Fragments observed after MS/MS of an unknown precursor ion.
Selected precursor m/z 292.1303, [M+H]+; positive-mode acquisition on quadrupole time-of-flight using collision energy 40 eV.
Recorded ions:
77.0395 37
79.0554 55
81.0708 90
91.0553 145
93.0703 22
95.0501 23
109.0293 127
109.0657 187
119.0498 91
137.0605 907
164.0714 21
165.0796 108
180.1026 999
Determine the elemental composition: C14H17N3O4
Title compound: 1-(2-{[3-(propan-2-yl)furan-2-yl]formamido}ethyl)-1H-imidazole-4-carboxylic acid
Structural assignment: CC(C)c1ccoc1C(=O)NCCn1cnc(C(=O)O)c1
